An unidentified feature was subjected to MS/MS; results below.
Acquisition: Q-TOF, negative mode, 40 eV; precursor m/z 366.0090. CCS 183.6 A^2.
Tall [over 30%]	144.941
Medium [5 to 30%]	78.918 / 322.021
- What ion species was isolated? [M-H]-
- What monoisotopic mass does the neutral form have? 367.0168
- PRECURSOR_FORMULA: C14H13BrN3O4-
- Assign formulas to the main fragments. 322.021 C13H13BrN3O2-; 144.941 C3H2BrN2-; 78.918 Br-
- Deduce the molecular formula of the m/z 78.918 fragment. Br-
- Which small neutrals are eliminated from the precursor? CO2 (carbon dioxide) to 322.021
- Characteristic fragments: 78.918 = bromide
- Formula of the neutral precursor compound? C14H14BrN3O4
- Total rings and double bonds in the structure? 9
- Functional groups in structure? carboxylic acid; amide; pyrrolidine; furan; pyrazole; aryl bromide
- Canonical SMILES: O=C(O)C1CCCN1C(=O)c1ccc(Cn2cc(Br)cn2)o1
